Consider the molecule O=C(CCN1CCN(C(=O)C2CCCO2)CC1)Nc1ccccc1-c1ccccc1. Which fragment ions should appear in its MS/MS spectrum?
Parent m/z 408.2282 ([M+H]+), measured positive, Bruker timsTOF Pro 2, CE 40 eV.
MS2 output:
71.0497/0.02;99.0923/0.14;142.0867/0.03;169.1342/0.06;197.1291/1.00
